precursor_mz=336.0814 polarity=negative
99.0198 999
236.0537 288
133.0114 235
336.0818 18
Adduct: [M-H]-
Formula: C18H15N3O2S
Smiles: c1ccccc1-c1nc(-c2ccccc2)c(C(=O)NCC(N)=O)s1
Instrument: Bruker timsTOF Pro 2
Collision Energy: 20 eV
Ccs: 194.2
